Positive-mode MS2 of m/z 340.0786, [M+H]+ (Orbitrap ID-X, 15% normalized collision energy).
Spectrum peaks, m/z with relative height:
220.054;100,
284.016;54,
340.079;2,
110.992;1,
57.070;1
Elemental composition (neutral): C14H17N3O3S2
Which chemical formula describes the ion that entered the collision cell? C14H18N3O3S2+
MS2 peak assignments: 284.016 C10H10N3O3S2+, 220.054 C10H10N3OS+
Can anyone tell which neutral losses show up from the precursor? C4H8 (butene) to 284.016
Structure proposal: CC(C)(C)n1nc2c(c1NC(=O)c1cccs1)CS(=O)(=O)C2
